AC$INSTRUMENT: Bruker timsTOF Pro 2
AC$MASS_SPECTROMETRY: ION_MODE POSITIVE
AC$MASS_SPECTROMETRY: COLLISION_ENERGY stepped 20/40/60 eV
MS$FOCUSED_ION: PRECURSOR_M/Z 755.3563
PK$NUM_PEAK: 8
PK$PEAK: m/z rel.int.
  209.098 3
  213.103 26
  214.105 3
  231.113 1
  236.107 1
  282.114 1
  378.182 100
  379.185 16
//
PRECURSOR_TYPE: [2M+H]+. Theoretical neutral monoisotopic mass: 377.1739. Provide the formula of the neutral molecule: C22H23N3O3. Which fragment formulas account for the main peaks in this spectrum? 378.182 C22H24N3O3+, 213.103 C13H13N2O+. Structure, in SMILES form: Cc1cc(C)n(Cc2cccc(C(=O)NC(Cc3ccccc3)C(=O)O)c2)n1.
